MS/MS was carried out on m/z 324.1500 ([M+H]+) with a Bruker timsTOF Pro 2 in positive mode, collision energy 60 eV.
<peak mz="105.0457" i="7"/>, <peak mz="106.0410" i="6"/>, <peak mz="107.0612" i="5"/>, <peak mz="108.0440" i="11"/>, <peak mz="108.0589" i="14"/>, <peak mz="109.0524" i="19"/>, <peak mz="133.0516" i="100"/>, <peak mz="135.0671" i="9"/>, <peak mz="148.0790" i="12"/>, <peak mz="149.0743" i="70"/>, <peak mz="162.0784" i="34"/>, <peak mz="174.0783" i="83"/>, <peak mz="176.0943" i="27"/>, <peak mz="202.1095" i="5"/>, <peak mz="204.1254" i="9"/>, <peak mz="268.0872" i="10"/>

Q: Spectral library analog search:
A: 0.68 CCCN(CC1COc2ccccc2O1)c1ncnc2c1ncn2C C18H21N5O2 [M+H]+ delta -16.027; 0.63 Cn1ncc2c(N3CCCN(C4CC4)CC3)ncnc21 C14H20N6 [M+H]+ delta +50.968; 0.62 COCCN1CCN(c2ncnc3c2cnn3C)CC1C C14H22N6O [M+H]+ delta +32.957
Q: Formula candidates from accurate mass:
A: C14H21N5O2S (+3.5 ppm), C16H19F2N3O2 (-5.6 ppm), C8H21ClF3N7O (-6.5 ppm), C17H23FNO2P (-7.2 ppm), C13H20F3N3O3 (-9.1 ppm); 36 CHNOPSFCl formulas within 10 ppm
Q: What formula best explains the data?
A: C14H21N5O2S
Q: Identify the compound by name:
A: 4-{1-tert-butyl-6-methyl-1H-pyrazolo[3,4-d]pyrimidin-4-yl}-1lambda6-thiomorpholine-1,1-dione
Q: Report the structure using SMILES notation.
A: c1nn(C(C)(C)C)c2nc(C)nc(N3CCS(=O)(=O)CC3)c12
